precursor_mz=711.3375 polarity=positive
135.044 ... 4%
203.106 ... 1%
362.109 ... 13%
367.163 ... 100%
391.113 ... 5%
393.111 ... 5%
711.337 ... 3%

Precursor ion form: [2M+Na]+
Computed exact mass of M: 344.1736
Write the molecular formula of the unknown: C19H24N2O4
Peak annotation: 367.163 C19H24N2NaO4+, 135.044 C8H7O2+
Key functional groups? amide; lactam; benzene ring
Report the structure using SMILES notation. O=C1CCN(C(=O)C2(c3ccc4c(c3)OCO4)CCCCC2)CCN1
Instrument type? Bruker timsTOF Pro 2
Energy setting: stepped 20/40/60 eV
CCS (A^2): 255.9
